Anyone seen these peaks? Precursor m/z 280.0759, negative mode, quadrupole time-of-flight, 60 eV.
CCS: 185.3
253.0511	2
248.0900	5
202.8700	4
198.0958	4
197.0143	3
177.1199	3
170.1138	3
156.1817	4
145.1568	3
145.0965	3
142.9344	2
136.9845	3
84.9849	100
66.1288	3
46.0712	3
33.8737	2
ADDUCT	[M-H]-
CANDIDATE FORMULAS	C12H15N3O3S (-0.8 ppm), C14H16ClNO3 (+4.6 ppm), C8H16F4NO3P (+9.9 ppm); 34 CHNOPSFCl formulas within 10 ppm
FORMULA	C12H15N3O3S
PRECURSOR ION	C12H14N3O3S-
RDBE	7
SMILES	O=C(O)CC1CC2(CCC2)CN1C(=O)c1cnsn1
NAME	2-[6-(1,2,5-thiadiazole-3-carbonyl)-6-azaspiro[3.4]octan-7-yl]acetic acid
